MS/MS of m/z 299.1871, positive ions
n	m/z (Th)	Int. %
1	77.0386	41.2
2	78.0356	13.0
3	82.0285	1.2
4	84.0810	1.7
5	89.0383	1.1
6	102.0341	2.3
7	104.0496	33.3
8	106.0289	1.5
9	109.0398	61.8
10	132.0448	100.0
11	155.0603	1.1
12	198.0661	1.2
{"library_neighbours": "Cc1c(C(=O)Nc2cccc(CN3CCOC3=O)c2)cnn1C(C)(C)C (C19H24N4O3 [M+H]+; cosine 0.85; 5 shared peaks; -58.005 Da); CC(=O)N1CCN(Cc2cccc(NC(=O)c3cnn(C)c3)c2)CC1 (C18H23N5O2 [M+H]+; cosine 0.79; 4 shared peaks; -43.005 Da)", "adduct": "[M+H]+", "formula": "C17H22N4O", "groups": "amide; tertiary amine; benzene ring; piperidine; pyrazole", "smiles": "Cn1cc(C(=O)Nc2cccc(CN3CCCCC3)c2)cn1", "instrument": "Bruker timsTOF Pro 2", "collision_energy": "60 eV", "ccs": "178.2"}
